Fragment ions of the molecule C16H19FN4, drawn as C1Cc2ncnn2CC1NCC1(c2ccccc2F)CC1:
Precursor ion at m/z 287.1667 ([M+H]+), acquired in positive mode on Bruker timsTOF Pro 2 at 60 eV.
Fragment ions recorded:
(146.0534,0.055)[C10H7F+] (134.0533,0.145)[C9H7F+] (133.0457,0.146)[C9H6F+] (128.0628,0.097) (127.0553,0.067)[C10H7+] (121.0456,0.114)[C8H6F+] (109.0456,1.000)[C7H6F+] (101.0394,0.272)[C8H5+] (96.0569,0.051)[C4H6N3+] (83.0300,0.114) (75.0238,0.061)[C6H3+]
Ion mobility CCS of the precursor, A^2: 163.9
